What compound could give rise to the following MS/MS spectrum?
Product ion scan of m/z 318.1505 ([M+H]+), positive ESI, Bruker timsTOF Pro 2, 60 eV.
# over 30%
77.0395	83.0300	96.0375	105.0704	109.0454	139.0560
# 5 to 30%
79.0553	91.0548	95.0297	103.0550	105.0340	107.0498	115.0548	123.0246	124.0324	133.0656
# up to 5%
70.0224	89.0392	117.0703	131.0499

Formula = C18H20FNO3
Smiles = C(O)C1(NCc2cccc(OC)c2F)COc2ccccc2C1
